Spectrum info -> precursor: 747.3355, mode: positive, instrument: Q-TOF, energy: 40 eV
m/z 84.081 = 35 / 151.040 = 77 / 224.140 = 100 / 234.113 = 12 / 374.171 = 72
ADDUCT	[2M+H]+
FORMULA	C19H23N3O5
FRAGMENTS	374.171 C19H24N3O5+; 224.140 C11H18N3O2+; 151.040 C8H7O3+
NAME	5-methoxy-2-(2-{5-[(2R)-oxolan-2-yl]-1,3,4-oxadiazol-2-yl}piperidine-1-carbonyl)phenol
SMILES	COc1ccc(C(=O)N2CCCCC2c2nnc(C3CCCO3)o2)c(O)c1
